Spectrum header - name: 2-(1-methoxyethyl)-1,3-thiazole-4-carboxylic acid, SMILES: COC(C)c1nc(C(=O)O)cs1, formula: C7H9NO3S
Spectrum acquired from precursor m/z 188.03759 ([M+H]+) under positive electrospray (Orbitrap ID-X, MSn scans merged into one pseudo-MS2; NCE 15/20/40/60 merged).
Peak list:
**big peaks (over 30%)** 56.97925 156.01118
**mid-size peaks (5 to 30%)** 59.04890 110.00583 138.00086 138.01198 174.02185 188.03747
**small peaks (up to 5%)** 56.04941 78.03372 82.99488 84.97415 111.98505
